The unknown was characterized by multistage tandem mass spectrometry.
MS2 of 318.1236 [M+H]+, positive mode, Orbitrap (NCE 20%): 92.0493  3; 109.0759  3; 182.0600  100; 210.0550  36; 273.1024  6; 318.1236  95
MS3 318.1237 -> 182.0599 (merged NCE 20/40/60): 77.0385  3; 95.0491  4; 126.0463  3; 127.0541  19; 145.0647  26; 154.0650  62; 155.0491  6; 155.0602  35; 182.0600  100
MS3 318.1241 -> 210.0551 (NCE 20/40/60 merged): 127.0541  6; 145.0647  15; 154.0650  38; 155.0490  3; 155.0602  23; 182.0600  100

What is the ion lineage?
C19H16N3O2+ -(C7H8N2O)-> C12H8NO+
C19H16N3O2+ -(C6H8N2)-> C13H8NO2+
formula	C19H15N3O2
smiles	O=C(CN1C(=O)c2cccc3cccc1c23)NCc1cccnc1
